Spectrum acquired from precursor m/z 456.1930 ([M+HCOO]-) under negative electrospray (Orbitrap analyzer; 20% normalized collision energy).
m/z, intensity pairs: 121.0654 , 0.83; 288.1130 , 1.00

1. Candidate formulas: C17H27FN7O2P (0.0 ppm), C26H25N3O2 (+0.3 ppm), C15H30FN5O5S (-0.9 ppm), C17H34ClN3O4S (-2.6 ppm), C16H26FN9OS (-4.2 ppm); 47 CHNOPSFCl formulas within 5 ppm
2. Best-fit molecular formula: C26H25N3O2
3. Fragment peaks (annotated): 288.1130 C18H14N3O-; 121.0654 C8H9O-
4. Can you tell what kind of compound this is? Aminoquinolines and derivatives
5. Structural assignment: CCc1ccc(OCc2ccccc2C(=O)Nc2ccc3nc(C)cc(N)c3c2)cc1
